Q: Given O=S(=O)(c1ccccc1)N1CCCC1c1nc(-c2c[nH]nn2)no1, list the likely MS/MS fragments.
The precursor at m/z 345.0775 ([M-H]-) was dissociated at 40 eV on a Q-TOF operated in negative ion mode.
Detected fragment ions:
mass/charge	Int.
77.039	0.04
79.018	0.15
93.034	0.02
107.023	0.16
108.032	0.85
120.021	0.09
136.053	0.04
141.002	1.00
278.061	0.54
